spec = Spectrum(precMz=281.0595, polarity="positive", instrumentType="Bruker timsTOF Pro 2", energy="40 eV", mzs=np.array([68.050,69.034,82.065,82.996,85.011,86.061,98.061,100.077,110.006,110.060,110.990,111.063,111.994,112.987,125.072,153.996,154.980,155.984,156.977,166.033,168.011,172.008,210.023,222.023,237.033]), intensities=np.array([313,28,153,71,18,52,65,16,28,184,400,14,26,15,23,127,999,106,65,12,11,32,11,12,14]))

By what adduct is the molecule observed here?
[M+H]+
Q: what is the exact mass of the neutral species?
280.0518
Suggest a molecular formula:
C12H12N2O4S
Which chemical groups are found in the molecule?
carboxylic acid, amide, thiophene
Structure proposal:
Cc1noc(C)c1CNC(=O)c1ccc(C(=O)O)s1
What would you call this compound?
5-{[(3,5-dimethyl-1,2-oxazol-4-yl)methyl]carbamoyl}thiophene-2-carboxylic acid
